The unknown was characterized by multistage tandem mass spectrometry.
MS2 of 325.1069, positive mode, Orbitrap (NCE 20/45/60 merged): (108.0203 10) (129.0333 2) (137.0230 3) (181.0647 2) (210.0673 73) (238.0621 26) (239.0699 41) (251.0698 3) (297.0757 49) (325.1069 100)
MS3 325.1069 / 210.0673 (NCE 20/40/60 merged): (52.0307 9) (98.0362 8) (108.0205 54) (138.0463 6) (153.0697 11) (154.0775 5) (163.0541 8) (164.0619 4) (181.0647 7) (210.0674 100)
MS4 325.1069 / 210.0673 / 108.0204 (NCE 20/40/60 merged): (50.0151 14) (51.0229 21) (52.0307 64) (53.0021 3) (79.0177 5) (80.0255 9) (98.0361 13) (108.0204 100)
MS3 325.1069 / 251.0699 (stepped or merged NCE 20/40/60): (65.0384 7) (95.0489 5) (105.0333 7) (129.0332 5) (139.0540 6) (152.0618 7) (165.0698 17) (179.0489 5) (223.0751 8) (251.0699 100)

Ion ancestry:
C19H17O5+, minus C5H7O3 gives C14H10O2+
C19H17O5+, minus C3H6O2 gives C16H11O3+
1. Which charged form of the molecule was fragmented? [M+H]+
2. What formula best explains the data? C19H16O5
3. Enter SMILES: CCOC(=O)COc1ccc2c(=O)cc(-c3ccccc3)oc2c1
4. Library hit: Efloxate
